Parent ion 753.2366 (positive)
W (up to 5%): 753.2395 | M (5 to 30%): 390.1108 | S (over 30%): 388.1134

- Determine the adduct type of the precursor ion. [2M+Na]+
- Formula: C17H23N3O2S2
- Determine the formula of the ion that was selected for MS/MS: C34H46N6NaO4S4+
- Instrument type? Bruker timsTOF Pro 2
- CE: stepped 20/40/60 eV
- CCS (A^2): 254.2
